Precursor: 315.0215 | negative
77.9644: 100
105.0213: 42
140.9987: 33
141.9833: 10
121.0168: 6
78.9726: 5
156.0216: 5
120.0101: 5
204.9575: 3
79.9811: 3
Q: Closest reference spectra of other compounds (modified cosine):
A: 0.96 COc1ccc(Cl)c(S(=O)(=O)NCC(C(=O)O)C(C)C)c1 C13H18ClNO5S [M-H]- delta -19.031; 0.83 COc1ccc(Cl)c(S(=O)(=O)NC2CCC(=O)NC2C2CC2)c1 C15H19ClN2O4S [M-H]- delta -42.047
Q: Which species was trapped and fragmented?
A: [M-H]-
Q: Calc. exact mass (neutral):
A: 316.0285
Q: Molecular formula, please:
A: C12H13ClN2O4S
Q: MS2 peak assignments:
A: 77.9644 NO2S-
Q: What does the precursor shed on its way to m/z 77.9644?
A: C12H12ClNO2
Q: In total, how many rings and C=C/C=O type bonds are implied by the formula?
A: 7
Q: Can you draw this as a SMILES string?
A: C#CCC(NS(=O)(=O)c1cc(OC)ccc1Cl)C(N)=O
Q: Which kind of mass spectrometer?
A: Bruker timsTOF Pro 2
Q: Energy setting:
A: 60 eV
Q: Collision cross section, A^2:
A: 164.9
